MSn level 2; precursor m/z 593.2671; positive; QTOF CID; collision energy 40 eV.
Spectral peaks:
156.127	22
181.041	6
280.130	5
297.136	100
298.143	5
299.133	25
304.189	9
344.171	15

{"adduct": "[2M+H]+", "neutral_mass": "296.1292", "formula": "C15H21ClN2O2", "fragments": "297.136 C15H22ClN2O2+, 181.041 C10H10ClO+, 156.127 C8H16N2O+", "groups": "amide, primary amine, benzene ring, pyrrolidine, aryl chloride", "smiles": "Cc1cc(Cl)ccc1OC(C)C(=O)N1CCC(CN)C1"}
